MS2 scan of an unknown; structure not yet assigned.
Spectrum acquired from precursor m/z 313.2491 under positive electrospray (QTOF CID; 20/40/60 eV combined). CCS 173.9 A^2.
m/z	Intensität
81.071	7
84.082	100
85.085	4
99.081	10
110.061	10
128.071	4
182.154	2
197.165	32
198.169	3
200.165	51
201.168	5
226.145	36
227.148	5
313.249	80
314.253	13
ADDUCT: [M+H]+
NEUTRAL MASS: 312.2413
PRECURSOR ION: C17H33N2O3+
DIAGNOSTIC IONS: 84.082 = tetrahydropyridinium (piperidine type)
FORMULA: C17H32N2O3
NAME: 4-[(oxan-2-yl)methoxy]-N-(pentan-3-yl)piperidine-1-carboxamide
SMILES: CCC(CC)NC(=O)N1CCC(OCC2CCCCO2)CC1
